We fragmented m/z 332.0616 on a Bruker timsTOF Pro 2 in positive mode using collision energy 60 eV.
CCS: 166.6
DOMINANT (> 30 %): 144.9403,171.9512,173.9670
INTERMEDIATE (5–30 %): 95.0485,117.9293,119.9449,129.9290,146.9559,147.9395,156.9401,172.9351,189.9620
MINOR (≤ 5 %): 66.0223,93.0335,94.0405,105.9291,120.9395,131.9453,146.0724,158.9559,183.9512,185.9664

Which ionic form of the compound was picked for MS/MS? [M+H]+. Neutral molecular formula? C12H18BrN3O3. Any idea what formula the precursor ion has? C12H19BrN3O3+. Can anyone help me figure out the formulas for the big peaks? 189.9620 C4H5BrN3O+; 173.9670 C4H5BrN3+; 172.9351 C4H2BrN2O+; 171.9512 C4H3BrN3+; 156.9401 C4H2BrN2+. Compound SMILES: CCOC(=O)c1ncc(Br)c(NCC(C)(C)CO)n1.
